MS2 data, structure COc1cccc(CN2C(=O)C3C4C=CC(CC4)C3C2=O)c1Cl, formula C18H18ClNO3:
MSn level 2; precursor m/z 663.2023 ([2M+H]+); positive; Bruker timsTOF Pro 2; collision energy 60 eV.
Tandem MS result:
105.0697 = 13 C8H9+
107.0864 = 9 C8H11+
155.0268 = 18 C8H8ClO+
190.0871 = 100 C11H12NO2+
CCS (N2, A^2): 241.8
